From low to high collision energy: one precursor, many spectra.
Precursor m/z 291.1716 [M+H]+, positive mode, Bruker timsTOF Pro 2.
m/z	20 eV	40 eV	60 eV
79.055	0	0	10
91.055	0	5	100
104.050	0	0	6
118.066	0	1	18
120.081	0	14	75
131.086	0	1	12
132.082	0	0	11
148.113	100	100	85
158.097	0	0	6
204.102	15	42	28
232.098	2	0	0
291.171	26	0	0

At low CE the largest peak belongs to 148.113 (C10H14N+); by high CE, 91.055 (C7H7+) is largest.
Identify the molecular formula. C16H22N2O3. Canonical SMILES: CCN(C)C(C(=O)N1CCC(C(=O)O)C1)c1ccccc1.
